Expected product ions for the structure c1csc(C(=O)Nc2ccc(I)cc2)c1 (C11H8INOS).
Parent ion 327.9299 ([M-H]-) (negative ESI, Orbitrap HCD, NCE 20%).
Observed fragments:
peak_list <- data.frame(moz = c(327.9286, 82.9954, 126.9043, 243.9252),
  rel_int = c(100, 47, 20, 14),
  assignment = c("C11H7INOS-", "C4H3S-", "I-", "C7H3INO-"))
